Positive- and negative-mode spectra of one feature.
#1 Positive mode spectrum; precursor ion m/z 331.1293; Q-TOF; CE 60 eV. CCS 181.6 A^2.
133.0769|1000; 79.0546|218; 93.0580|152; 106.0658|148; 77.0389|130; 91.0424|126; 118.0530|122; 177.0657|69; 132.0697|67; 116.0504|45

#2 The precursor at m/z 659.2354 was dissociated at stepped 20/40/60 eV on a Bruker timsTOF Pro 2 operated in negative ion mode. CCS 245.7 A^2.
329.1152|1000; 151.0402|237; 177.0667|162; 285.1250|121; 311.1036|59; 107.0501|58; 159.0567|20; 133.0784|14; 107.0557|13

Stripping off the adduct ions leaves 330.1220 from 331.1293 as [M+H]+; 330.1213 from 659.2354 as [2M-H]-.
1. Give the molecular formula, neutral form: C17H18N2O5
2. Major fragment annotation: from the [M+H]+ precursor, 133.0769 C8H9N2+; 106.0658 C7H8N+; 93.0580 C6H7N+; 79.0546 C6H7+; 77.0389 C6H5+
3. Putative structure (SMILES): O=C(O)C1CC=CCC1C(=O)Nc1ccc(N2CCOC2=O)cc1
